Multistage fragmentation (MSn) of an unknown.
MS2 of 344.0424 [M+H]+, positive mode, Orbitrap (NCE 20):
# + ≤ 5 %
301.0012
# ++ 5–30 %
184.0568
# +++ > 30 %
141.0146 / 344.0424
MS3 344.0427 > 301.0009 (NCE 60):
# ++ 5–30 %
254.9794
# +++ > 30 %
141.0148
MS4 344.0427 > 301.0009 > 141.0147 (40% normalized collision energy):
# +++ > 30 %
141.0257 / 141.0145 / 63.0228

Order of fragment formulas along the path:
C14H13ClF2N3OS+ -(C2H5N)-> C12H8ClF2N2OS+ -(C5H5ClN2S)-> C7H3F2O+
Predicted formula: C14H12ClF2N3OS. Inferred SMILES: O=C(c1c(F)cccc1F)N1CCN(c2ncc(Cl)s2)CC1.
